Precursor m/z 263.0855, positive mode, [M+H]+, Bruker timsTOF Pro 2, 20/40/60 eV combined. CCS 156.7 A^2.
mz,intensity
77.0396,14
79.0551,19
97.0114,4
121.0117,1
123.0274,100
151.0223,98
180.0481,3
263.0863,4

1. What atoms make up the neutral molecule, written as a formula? C13H14N2O2S
2. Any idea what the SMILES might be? Cc1cc(CNC(=O)c2sccc2C2CC2)no1
